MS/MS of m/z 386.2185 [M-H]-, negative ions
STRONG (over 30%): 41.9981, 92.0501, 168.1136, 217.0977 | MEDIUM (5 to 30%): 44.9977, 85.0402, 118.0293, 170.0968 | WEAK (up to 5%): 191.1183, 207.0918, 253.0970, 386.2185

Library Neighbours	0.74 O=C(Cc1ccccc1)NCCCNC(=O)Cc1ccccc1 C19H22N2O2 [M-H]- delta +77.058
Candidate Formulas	C14H30N9O2P (-0.6 ppm), C20H37NO2S2 (-2.1 ppm), C20H29N5O3 (-3.3 ppm); 24 CHNOPSFCl formulas within 5 ppm
Formula	C20H29N5O3
Fragments	217.0977 C12H13N2O2-, 168.1136 C8H14N3O-, 92.0501 C6H6N-
Smiles	CC(C)(C)NC(=O)c1cccc(NC(=O)N2CCC(N3CCNC3=O)CC2)c1
Instrument	Orbitrap ID-X
Collision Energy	NCE 45
